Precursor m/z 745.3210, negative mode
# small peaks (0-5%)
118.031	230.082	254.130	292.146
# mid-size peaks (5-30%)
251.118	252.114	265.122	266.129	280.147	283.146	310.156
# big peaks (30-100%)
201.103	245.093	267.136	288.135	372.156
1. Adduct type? [2M-H]-
2. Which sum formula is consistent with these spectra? C19H23N3O5
3. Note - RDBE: 10
4. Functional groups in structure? carboxylic acid; amide; benzene ring; morpholine
5. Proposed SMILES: CC(C)(C)c1noc(-c2ccccc2C(=O)N2CCOC(CC(=O)O)C2)n1
6. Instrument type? Bruker timsTOF Pro 2
7. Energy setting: 60 eV
8. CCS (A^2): 267.8
